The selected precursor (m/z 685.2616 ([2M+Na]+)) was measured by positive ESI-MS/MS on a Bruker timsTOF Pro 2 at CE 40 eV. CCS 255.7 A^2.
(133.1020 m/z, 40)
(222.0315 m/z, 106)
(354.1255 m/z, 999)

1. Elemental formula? C17H21N3O2S
2. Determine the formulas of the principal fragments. 133.1020 C10H13+
3. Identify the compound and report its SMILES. Cc1cc(C)c(CSc2nnc(CN3CCCC3=O)o2)c(C)c1
